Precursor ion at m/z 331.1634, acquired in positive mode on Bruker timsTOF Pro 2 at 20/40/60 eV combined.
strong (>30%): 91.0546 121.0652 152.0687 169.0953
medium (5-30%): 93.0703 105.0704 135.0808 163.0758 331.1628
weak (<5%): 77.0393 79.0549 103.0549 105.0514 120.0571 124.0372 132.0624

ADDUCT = [M+H]+
CANDIDATE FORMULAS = C16H21F3N2O2 (+1.9 ppm), C10H23FN4O7 (+3.2 ppm), C18H22N2O4 (-5.6 ppm); 46 CHNOPSFCl formulas within 10 ppm
FORMULA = C16H21F3N2O2
FRAGMENTS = 169.0953 C6H12F3N2+, 152.0687 C6H9F3N+, 121.0652 C8H9O+
GROUPS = amide, methoxy, primary amine, benzene ring, piperidine, trifluoromethyl
NAME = 1-[5-amino-2-(trifluoromethyl)piperidin-1-yl]-3-(2-methoxyphenyl)propan-1-one
SMILES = c1(CCC(=O)N2CC(N)CCC2C(F)(F)F)ccccc1OC
